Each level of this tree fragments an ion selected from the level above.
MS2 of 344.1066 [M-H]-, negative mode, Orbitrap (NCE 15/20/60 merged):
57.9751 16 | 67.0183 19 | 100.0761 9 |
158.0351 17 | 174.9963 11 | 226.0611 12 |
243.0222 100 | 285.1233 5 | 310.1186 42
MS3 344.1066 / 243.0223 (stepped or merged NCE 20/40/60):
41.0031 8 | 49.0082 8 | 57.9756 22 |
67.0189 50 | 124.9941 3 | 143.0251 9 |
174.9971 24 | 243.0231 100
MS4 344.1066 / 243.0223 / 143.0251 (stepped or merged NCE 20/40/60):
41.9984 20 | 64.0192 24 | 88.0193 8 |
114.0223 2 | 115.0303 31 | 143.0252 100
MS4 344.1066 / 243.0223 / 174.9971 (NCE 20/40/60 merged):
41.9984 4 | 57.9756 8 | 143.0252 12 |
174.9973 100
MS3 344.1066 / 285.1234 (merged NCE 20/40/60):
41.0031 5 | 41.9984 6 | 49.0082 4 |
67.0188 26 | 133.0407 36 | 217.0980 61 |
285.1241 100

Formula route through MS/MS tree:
C17H18N3O3S-, minus C5H11NO gives C12H7N2O2S-, minus C4H4O gives C8H3N2OS-
C17H18N3O3S-, minus CHNS gives C16H17N2O3-
Provide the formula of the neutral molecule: C17H19N3O3S. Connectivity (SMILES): CCCCC(=O)NC(=S)Nc1cccc(NC(=O)c2ccco2)c1.
